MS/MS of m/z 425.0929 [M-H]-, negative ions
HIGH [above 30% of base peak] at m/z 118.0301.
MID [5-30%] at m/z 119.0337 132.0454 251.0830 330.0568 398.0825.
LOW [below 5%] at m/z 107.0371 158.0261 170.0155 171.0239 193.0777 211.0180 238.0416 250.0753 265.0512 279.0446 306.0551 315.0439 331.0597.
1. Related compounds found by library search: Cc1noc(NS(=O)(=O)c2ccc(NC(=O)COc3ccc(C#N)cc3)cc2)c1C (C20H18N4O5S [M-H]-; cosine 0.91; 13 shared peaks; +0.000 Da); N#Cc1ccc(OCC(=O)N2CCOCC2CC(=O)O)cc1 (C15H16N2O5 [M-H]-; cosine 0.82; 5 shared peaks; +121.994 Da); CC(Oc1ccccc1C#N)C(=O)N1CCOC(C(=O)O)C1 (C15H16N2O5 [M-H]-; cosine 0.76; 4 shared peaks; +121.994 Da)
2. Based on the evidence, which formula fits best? C20H18N4O5S
3. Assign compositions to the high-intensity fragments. 330.0568 C15H12N3O4S-; 132.0454 C8H6NO-; 118.0301 C7H4NO-
4. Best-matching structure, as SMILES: Cc1noc(NS(=O)(=O)c2ccc(NC(=O)COc3ccccc3C#N)cc2)c1C
5. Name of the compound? 2-(2-cyanophenoxy)-N-{4-[(3,4-dimethyl-1,2-oxazol-5-yl)sulfamoyl]phenyl}acetamide
6. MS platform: Bruker timsTOF Pro 2
7. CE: 40 eV
8. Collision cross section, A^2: 196.9
